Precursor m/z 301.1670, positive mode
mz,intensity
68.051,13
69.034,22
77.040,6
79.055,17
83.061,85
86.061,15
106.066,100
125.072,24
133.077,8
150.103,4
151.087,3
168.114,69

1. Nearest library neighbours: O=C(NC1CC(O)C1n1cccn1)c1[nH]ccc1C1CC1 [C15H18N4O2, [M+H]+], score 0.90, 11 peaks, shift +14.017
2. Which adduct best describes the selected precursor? [M+H]+
3. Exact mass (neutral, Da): 300.1586
4. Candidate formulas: C15H25ClN2O2 (-2.4 ppm), C16H20N4O2 (+3.7 ppm), C11H26FN2O4P (-5.7 ppm); 25 CHNOPSFCl formulas within 10 ppm
5. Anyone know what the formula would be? C16H20N4O2
6. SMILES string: Cc1cnn(C2C(O)CC2NC(=O)c2[nH]ccc2C2CC2)c1
7. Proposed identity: 3-cyclopropyl-N-[(1S,2R,3R)-3-hydroxy-2-(4-methyl-1H-pyrazol-1-yl)cyclobutyl]-1H-pyrrole-2-carboxamide
8. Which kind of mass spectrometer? Bruker timsTOF Pro 2
9. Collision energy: 40 eV
